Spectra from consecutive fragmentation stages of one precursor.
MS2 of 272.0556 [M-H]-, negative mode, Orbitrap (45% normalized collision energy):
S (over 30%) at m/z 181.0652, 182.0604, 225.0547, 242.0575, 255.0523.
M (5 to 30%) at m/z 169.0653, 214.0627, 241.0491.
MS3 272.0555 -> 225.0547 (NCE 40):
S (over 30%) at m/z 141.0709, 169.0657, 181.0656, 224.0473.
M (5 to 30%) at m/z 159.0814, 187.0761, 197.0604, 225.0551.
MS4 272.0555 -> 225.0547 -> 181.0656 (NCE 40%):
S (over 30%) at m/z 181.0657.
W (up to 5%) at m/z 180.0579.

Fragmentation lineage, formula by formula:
C14H10NO5- -(HNO2)-> C14H9O3- -(CO2)-> C13H9O-
Q: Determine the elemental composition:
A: C14H11NO5
Q: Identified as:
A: Tolcapone
Q: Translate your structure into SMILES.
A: Cc1ccc(C(=O)c2cc(O)c(O)c([N+](=O)[O-])c2)cc1
